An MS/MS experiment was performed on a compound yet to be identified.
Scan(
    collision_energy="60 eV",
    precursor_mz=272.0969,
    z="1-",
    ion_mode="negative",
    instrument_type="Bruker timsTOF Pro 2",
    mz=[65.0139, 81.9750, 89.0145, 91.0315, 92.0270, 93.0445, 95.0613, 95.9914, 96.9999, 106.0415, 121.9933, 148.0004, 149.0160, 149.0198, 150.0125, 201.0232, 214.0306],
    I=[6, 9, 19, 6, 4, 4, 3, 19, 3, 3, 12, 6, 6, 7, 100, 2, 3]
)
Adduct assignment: [M-H]-. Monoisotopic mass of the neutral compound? 273.1048. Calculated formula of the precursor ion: C13H14N5S-. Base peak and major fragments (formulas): 150.0125 C6H4N3S-, 95.0613 C5H7N2-, 93.0445 C5H5N2-. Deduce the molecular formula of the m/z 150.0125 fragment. C6H4N3S-. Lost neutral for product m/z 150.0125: C7H10N2. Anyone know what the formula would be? C13H15N5S. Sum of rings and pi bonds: 9. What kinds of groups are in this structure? aniline nitrogen; thiophene; pyrazole; pyrimidine. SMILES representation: Cc1c(C(C)Nc2ncnc3sccc23)cnn1C.
